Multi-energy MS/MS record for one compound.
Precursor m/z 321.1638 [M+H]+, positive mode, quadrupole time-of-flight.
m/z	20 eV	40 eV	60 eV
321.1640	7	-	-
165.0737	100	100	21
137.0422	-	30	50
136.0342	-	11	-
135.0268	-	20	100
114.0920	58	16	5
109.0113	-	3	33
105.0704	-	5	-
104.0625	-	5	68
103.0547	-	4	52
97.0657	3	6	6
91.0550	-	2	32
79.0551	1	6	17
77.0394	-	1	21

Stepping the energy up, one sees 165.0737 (C10H13S+) lose its lead to 135.0268 (C8H7S+).
{"formula": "C17H24N2O2S", "smiles": "CCSc1ccc(C(C)NC(=O)NC2CC3CCC2O3)cc1"}
